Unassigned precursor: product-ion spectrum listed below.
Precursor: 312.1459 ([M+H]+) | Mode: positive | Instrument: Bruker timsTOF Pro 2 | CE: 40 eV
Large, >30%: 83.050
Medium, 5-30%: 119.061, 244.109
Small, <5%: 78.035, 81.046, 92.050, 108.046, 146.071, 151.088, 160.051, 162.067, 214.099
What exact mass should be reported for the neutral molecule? 311.1382
Proposed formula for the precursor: C16H18N5O2+
Give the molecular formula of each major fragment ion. 244.109 C13H14N3O2+, 214.099 C12H12N3O+, 146.071 C8H8N3+, 119.061 C7H7N2+, 83.050 C5H7O+
Formula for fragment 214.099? C12H12N3O+
Mass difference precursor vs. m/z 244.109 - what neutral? C3H4N2
Which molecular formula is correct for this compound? C16H17N5O2
What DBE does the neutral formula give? 11
Q: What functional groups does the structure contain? pyridine; pyrazole
Assigned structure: Cc1cccnc1-c1nnc(C2OCCC2Cn2cccn2)o1
